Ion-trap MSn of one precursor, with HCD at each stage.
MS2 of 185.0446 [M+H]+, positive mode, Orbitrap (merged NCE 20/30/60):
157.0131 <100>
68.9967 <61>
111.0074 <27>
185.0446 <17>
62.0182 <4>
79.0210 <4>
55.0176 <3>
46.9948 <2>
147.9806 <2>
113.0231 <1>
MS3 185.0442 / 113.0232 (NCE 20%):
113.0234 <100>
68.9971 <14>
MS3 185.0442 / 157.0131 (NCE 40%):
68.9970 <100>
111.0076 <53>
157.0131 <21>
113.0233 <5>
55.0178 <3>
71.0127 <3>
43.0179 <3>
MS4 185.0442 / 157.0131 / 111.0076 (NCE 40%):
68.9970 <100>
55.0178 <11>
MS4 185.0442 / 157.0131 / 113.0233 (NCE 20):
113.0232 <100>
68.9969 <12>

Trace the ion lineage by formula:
C8H9O5+, minus C3H4O2 gives C5H5O3+
C8H9O5+, minus C2H4 gives C6H5O5+, minus CH2O2 gives C5H3O3+
C8H9O5+, minus C2H4 gives C6H5O5+, minus CO2 gives C5H5O3+
{"formula": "C8H8O5", "smiles": "CCOc1cc(C(=O)O)oc(=O)c1"}
